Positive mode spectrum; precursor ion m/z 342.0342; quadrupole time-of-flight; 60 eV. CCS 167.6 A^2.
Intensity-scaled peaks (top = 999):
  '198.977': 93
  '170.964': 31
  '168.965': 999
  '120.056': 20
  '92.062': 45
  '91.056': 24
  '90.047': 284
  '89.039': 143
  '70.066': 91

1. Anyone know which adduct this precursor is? [M+H]+
2. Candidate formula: C14H16BrNO4
3. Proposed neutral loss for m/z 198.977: C6H9NO3
4. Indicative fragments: 91.056 = benzyl/tropylium, 70.066 = pyrrolinium (proline/pyrrolidine immonium)
5. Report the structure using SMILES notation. O=C(O)C1CCCN1C(=O)Cc1cc(Br)ccc1OC
